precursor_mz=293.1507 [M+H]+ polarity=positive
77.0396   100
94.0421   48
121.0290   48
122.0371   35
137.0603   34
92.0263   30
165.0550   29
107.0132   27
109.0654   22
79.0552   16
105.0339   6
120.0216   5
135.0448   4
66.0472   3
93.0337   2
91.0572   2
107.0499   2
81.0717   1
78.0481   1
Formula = C15H20N2O4
Fragments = 121.0290 C7H5O2+, 94.0421 C6H6O+, 77.0396 C6H5+
Diagnostic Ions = 135.0448 = methylenedioxybenzyl or methoxybenzoyl, 105.0339 = benzoyl, 77.0396 = phenyl
Smiles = COc1ccc(C(=O)N2CCC(C(N)=O)CC2)cc1OC
Name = 1-(3,4-dimethoxybenzoyl)piperidine-4-carboxamide
Instrument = Bruker timsTOF Pro 2
Collision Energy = 60 eV
Ccs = 168.9
